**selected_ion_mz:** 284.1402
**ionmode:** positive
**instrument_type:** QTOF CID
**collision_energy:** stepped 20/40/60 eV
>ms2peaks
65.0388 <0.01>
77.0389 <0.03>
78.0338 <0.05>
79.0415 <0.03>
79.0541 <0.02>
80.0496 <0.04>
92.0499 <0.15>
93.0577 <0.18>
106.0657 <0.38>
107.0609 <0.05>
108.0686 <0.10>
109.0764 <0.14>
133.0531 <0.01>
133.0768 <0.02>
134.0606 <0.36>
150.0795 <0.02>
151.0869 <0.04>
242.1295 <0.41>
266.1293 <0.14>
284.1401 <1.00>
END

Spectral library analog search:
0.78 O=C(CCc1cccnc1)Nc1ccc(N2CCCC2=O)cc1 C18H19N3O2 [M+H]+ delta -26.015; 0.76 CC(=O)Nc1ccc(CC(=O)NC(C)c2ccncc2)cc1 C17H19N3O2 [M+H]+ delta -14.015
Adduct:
[M+H]+
Molecular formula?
C16H17N3O2
What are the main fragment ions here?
266.1293 C16H16N3O+; 242.1295 C14H16N3O+; 134.0606 C8H8NO+; 109.0764 C6H9N2+; 108.0686 C6H8N2+; 106.0657 C7H8N+; 93.0577 C6H7N+; 92.0499 C6H6N+
Which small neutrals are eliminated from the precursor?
H2O (water) to 266.1293; C2H2O (ketene) to 242.1295
Which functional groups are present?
amide, benzene ring, pyridine
Annotation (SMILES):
CC(=O)Nc1ccc(NC(=O)CCc2cccnc2)cc1
Proper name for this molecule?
N-(4-acetamidophenyl)-3-(pyridin-3-yl)propanamide
